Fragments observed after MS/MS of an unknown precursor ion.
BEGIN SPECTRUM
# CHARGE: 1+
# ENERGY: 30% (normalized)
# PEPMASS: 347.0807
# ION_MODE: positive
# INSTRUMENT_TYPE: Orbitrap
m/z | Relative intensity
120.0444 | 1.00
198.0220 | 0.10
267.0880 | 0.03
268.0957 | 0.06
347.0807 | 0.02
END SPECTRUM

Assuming [M+H]+, what neutral mass results? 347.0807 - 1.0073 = 346.0734 Da.
56 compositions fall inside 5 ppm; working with C15H14N4O4S (-0.4 ppm; RDBE 11).
Product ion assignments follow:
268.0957 C14H12N4O2+, loss of CH3O2S
267.0880 C14H11N4O2+, loss of CH4O2S
198.0220 C8H8NO3S+, loss of C7H7N3O
120.0444 C7H6NO+, loss of C8H9N3O3S
For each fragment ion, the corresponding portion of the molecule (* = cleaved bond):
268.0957 *Nc1cccc(C(=O)Nc2cnc3onc(C)c3c2)c1
267.0880 *Nc1cccc(C(=O)Nc2cnc3onc(C)c3c2)c1
198.0220 *C(=O)c1cccc(NS(C)(=O)=O)c1
With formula C15H14N4O4S, the structure that explains the spectrum is Cc1noc2ncc(NC(=O)c3cccc(NS(C)(=O)=O)c3)cc12.
